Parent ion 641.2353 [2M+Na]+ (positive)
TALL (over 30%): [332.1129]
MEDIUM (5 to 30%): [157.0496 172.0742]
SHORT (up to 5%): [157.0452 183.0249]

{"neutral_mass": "309.1226", "formula": "C16H15N5O2", "precursor_ion": "C32H30N10NaO4+", "groups": "alcohol; urea; benzene ring; pyridine", "smiles": "O=C(Nc1nc2ccccn2n1)NC1c2ccccc2CC1O", "instrument": "Bruker timsTOF Pro 2", "collision_energy": "40 eV", "ccs": "258.4"}
